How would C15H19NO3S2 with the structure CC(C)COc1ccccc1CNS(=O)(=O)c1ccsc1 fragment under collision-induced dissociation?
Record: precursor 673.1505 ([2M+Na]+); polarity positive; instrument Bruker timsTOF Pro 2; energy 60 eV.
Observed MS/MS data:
strong (>30%): 348.0706 [C15H19NNaO3S2+]
medium (5-30%): 163.1117 [C11H15O+]
weak (<5%): 107.0496 [C7H7O+] 121.0659 [C8H9O+]
